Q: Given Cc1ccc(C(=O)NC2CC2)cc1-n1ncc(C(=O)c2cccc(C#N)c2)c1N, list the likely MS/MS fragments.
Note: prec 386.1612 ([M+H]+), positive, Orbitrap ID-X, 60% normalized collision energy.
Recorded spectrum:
Intense (>30%): 89.0383 / 130.0286 / 171.0792
Moderate (5-30%): 95.0237 / 104.0492 / 120.0443 / 130.0397 / 131.0603 / 170.0715 / 198.0664 / 199.0744 / 301.1097
